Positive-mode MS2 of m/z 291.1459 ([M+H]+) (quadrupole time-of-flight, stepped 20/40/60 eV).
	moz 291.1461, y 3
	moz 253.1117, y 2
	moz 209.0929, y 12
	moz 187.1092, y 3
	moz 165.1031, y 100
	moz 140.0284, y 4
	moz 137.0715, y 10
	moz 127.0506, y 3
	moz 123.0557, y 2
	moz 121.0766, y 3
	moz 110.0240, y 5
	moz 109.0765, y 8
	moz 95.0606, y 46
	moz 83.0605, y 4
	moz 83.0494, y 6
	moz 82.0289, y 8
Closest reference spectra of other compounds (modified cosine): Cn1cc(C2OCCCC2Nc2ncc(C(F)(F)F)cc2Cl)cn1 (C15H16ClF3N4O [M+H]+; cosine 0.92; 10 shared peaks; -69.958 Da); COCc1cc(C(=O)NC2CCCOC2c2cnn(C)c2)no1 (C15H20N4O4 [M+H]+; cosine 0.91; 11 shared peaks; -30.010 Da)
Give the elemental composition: C14H18N4O3
MS2 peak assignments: 209.0929 C10H13N2O3+; 165.1031 C9H13N2O+; 137.0715 C7H9N2O+; 95.0606 C5H7N2+; 82.0289 C4H4NO+
Which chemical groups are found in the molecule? amide, pyrazole
Which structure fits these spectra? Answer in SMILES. O=C(NC1CCCOC1c1cnn(C)c1)c1cc(C)no1
